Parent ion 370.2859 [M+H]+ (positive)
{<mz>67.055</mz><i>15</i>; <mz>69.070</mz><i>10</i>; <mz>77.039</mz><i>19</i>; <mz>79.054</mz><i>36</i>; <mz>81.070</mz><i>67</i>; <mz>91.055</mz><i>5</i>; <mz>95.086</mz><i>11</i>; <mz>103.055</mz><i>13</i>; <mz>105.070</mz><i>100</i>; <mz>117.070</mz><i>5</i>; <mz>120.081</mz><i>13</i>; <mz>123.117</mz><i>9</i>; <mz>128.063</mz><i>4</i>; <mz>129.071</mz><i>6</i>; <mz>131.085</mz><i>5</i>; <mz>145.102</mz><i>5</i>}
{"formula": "C23H35N3O", "smiles": "CC1(C)C2CCCC2C1NCc1cccc(CN2CCCC(C(N)=O)C2)c1", "instrument": "Bruker timsTOF Pro 2", "collision_energy": "60 eV", "ccs": "191.2"}
